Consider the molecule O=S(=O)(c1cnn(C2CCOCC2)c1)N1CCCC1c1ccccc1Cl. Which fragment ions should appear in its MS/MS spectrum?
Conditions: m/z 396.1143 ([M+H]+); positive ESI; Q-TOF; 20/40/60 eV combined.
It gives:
85.065 5
125.016 5
128.063 2
129.071 8
130.079 12
130.992 12
160.019 3
165.048 24
180.058 4
200.050 19
215.049 15
244.076 6
284.107 5
312.058 15
396.115 100
